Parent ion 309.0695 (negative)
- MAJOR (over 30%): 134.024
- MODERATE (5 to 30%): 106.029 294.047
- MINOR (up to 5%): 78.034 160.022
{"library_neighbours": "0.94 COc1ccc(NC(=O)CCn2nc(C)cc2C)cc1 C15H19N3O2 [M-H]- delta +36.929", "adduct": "[M-H]-", "neutral_mass": "310.0776", "candidate_formulas": "C7H18ClF2N4O3P (-1.7 ppm), C17H14N2O2S (-2.7 ppm), C9H13ClF2N6O2 (+3.6 ppm), C12H17F2O5P (-4.5 ppm); 34 CHNOPSFCl formulas within 5 ppm", "formula": "C17H14N2O2S", "precursor_ion": "C17H13N2O2S-", "neutral_losses": "CH3 (a methyl radical) to 294.047", "name": "N-(4-METHOXYPHENYL)-6-(THIOPHEN-3-YL)PYRIDINE-3-CARBOXAMIDE", "smiles": "COc1ccc(NC(=O)c2ccc(-c3ccsc3)nc2)cc1", "instrument": "Orbitrap ID-X", "collision_energy": "60% (normalized)"}
